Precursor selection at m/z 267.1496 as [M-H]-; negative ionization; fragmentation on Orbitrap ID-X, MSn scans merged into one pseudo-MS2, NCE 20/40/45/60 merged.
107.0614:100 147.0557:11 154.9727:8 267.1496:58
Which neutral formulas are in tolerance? C7H18F2N8O (-1.1 ppm), C12H20F4N2 (+2.3 ppm), C17H20N2O (-2.6 ppm), C10H17FN8 (+3.2 ppm), C9H22ClFN6 (-3.6 ppm); 6 CHNOPSFCl formulas within 5 ppm. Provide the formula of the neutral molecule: C17H20N2O. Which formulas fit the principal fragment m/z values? 147.0557 C8H7N2O-; 107.0614 C6H7N2-. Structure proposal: Cc1ccncc1NC(=O)CC(C)(C)c1ccccc1.
